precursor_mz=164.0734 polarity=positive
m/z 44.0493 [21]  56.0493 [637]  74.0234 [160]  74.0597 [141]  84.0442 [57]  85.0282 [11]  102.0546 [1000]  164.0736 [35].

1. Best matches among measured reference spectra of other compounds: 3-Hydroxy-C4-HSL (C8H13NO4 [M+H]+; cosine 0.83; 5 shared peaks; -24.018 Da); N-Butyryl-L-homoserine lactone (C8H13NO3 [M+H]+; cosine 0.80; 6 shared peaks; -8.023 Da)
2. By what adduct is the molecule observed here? [M]+
3. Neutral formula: C6H14NO2S+
4. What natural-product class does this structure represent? Amino acids and Peptides / Small peptides
5. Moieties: carboxylic acid, primary amine
6. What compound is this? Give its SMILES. NC(CC[S+](C)C)C(=O)O
7. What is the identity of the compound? S-Methyl-L-methionine
8. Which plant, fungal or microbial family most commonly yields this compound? Brassicaceae
9. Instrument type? Orbitrap ID-X, MSn scans merged into one pseudo-MS2
10. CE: merged NCE 15/20/40/60
